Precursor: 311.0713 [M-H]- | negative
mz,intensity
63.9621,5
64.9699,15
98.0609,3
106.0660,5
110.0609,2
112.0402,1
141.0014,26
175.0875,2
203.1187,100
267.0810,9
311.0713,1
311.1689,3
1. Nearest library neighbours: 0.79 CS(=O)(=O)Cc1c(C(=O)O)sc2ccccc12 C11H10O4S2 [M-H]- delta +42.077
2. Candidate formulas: C13H13F5O3 (+0.3 ppm), C13H16N2O5S (+1.9 ppm), C16H12F4O2 (+4.0 ppm), C16H21ClS2 (+4.0 ppm); 36 CHNOPSFCl formulas within 5 ppm
3. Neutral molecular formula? C13H16N2O5S
4. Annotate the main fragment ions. 267.0810 C12H15N2O3S-; 141.0014 C6H5O2S-; 64.9699 HO2S-; 63.9621 O2S-
5. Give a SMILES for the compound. CNC(=O)C1CCCN1S(=O)(=O)c1ccccc1C(=O)O
6. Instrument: Orbitrap ID-X
7. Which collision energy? NCE 20%
